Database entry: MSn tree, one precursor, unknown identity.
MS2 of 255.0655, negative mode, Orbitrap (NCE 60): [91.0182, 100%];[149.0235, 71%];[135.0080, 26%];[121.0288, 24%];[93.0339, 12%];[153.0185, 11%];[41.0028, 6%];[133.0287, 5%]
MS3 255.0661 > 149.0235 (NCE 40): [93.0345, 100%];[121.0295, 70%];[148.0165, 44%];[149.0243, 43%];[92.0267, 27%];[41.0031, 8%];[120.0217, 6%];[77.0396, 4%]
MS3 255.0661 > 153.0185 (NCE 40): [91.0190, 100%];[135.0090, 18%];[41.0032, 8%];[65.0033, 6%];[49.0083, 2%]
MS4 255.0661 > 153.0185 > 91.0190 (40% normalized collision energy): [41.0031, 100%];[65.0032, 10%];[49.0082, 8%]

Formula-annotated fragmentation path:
C15H11O4- -(C7H6O)-> C8H5O3-
ADDUCT: [M-H]-
FORMULA: C15H12O4
SMILES: c12cc(O)ccc1C(=O)C(c1ccc(O)cc1)CO2
NAME: s-dihydrodaidzein
MAIN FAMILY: Fabaceae
